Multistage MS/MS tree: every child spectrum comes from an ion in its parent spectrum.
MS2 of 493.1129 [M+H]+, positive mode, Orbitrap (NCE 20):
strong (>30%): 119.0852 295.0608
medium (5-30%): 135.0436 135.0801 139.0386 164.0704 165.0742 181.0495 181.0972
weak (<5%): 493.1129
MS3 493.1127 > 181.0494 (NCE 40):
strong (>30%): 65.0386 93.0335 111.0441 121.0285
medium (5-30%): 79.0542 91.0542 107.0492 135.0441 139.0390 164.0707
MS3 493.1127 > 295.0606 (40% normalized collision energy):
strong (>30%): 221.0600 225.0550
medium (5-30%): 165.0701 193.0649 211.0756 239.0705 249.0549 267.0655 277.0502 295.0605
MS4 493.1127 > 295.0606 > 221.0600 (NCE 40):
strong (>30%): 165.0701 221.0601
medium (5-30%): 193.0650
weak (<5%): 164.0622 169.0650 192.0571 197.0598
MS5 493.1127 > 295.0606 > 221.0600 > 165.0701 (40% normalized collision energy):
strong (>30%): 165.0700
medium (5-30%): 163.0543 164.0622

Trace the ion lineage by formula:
C26H21O10+ -(C17H12O6)-> C9H9O4+
C26H21O10+ -(C9H10O5)-> C17H11O5+ -(C2H2O3)-> C15H9O2+ -(C2O2)-> C13H9+
Question: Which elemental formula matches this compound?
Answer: C26H20O10
Question: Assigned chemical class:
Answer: Phenylpropanoids and polyketides / 2-arylbenzofuran flavonoids
Question: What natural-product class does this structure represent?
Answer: Shikimates and Phenylpropanoids / Lignans
Question: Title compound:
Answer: Salvianolic acid C
Question: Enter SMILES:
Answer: O=C(C=Cc1ccc(O)c2oc(-c3ccc(O)c(O)c3)cc12)OC(Cc1ccc(O)c(O)c1)C(=O)O
